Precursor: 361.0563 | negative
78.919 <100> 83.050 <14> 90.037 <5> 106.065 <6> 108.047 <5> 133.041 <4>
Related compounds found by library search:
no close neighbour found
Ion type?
[M-H]-
Q: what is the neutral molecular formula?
C17H19BrN2O2
Which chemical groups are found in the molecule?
amide; benzene ring; aryl bromide
Putative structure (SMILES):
Cc1noc(C)c1CCC(=O)NC1CCc2c(Br)cccc21
Instrument:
Bruker timsTOF Pro 2
CE:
60 eV
Collision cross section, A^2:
179.5
